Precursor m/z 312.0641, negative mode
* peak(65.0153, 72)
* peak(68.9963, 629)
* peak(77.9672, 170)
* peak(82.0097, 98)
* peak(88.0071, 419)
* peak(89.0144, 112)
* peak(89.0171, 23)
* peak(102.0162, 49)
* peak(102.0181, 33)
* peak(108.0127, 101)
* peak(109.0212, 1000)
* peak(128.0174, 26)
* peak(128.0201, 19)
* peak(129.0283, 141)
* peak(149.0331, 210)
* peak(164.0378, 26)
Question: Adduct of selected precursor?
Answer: [M-H]-
Question: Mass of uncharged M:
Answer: 313.0708
Question: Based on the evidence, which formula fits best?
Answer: C10H14F3N3O3S
Question: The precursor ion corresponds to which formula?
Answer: C10H13F3N3O3S-
Question: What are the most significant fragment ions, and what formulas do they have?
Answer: 149.0331 C5H4F3N2-; 109.0212 C5H2FN2-; 68.9963 CF3-
Question: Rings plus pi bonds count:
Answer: 4
Question: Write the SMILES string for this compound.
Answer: CC1(NS(=O)(=O)c2cnn(CC(F)(F)F)c2)CCOC1
Question: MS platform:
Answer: Bruker timsTOF Pro 2
Question: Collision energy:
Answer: 60 eV
Question: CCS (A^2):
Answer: 164.3
